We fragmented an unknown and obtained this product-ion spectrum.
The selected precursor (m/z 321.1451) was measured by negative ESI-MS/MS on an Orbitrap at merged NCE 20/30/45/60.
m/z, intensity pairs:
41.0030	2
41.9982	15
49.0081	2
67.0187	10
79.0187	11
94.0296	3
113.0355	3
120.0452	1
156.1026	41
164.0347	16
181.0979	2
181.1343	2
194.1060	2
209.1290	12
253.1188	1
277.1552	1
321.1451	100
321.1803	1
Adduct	[M-H]-
Formula	C16H22N2O5
Groups	carboxylic acid; amide; piperidine; furan
Smiles	CC(NC(=O)c1ccco1)C(=O)N1CCCC(CCC(=O)O)C1
